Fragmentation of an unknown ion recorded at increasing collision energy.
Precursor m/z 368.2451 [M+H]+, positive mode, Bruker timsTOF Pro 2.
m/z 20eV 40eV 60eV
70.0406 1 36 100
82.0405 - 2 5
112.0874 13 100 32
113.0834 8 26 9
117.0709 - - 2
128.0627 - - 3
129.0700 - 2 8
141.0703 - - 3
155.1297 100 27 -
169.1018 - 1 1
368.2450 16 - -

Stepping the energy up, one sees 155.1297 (C7H15N4+) lose its lead to 70.0406 (C2H4N3+).
Formula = C21H29N5O
Smiles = CC(C)n1cnnc1CN(C)C(=O)NC1C2CCC1Cc1ccccc1C2
